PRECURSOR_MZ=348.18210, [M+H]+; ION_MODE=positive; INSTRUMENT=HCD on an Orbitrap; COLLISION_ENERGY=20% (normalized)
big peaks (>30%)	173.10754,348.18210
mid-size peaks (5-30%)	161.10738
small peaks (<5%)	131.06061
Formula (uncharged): C20H21N5O. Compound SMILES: CC(C)n1cnc2cc(CNC(=O)c3nn(C)c4ccccc34)ccc21. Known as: 1-METHYL-N-{[1-(PROPAN-2-YL)-1H-1,3-BENZODIAZOL-5-YL]METHYL}-1H-INDAZOLE-3-CARBOXAMIDE.
